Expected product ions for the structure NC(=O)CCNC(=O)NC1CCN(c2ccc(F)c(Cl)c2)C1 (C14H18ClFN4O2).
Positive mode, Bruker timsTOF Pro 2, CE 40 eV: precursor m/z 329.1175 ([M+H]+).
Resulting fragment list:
msms = [(241.0548,28,"C11H11ClFN2O+"),(215.0754,5,"C10H13ClFN2+"),(213.0238,6,"C9H7ClFN2O+"),(198.0489,100,"C10H10ClFN+"),(196.0339,12,"C10H8ClFN+"),(158.0177,3,"C7H6ClFN+"),(156.0023,15,"C7H4ClFN+"),(135.0486,3,"C8H6FN+"),(98.0241,2,"C4H4NO2+"),(89.0718,5,"C3H9N2O+"),(72.0450,9,"C3H6NO+")]
